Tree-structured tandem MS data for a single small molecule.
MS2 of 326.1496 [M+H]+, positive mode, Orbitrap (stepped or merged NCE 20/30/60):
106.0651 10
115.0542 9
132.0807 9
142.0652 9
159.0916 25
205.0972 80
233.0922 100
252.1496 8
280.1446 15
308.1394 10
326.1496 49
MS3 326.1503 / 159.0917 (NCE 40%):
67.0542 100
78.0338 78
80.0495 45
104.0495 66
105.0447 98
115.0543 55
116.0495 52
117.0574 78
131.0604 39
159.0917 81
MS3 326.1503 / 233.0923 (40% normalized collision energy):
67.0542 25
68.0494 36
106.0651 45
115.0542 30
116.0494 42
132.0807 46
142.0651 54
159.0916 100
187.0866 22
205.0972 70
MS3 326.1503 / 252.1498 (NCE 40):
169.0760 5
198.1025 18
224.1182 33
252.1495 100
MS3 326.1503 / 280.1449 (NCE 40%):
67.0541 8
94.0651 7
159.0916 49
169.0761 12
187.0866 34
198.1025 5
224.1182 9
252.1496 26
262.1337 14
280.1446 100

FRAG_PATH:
C18H20N3O3+, minus C8H9NO3 gives C10H11N2+
C18H20N3O3+, minus C6H7N gives C12H13N2O3+
C18H20N3O3+, minus C2H2O3 gives C16H18N3+
C18H20N3O3+, minus CH2O2 gives C17H18N3O+
Q: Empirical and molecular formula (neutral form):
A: C18H19N3O3
Q: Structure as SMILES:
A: O=C(O)c1cccc(N2CCCC(C(=O)Nc3ccccc3)C2)n1
